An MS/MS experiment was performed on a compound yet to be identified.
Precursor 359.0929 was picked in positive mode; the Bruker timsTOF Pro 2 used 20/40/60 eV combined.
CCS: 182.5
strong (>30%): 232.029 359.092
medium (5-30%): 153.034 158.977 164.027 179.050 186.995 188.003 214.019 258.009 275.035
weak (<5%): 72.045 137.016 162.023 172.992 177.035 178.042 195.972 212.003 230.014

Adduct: [M+H]+
Formula: C16H20Cl2N2O3
Groups: urea, benzene ring, morpholine, aryl chloride
Smiles: O=C(NC1CCOCC1)N1CCOC(c2ccc(Cl)c(Cl)c2)C1
